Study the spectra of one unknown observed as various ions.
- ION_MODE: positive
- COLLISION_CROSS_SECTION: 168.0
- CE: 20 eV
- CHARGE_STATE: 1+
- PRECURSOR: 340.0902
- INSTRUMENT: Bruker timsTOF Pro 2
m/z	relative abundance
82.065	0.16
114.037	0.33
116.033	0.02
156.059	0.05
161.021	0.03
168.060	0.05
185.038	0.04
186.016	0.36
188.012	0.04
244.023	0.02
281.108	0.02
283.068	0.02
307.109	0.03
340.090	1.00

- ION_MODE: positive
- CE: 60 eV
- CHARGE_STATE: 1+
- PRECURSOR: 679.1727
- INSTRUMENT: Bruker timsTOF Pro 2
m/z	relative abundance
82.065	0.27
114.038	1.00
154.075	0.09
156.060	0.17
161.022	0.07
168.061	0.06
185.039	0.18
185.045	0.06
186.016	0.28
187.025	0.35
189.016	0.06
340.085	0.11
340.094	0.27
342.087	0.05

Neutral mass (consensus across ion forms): 339.0829 from 340.0902 as [M+H]+, 339.0827 from 679.1727 as [2M+H]+
Question: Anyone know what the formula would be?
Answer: C13H17N5O2S2
Question: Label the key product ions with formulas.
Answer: from the [M+H]+ precursor, 186.016 C6H8N3S2+, 185.038 C7H9N2O2S+, 156.059 C6H10N3S+
Question: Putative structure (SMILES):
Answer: Cn1c(CSc2nnc(N3CCCC3)s2)cc(=O)n(C)c1=O
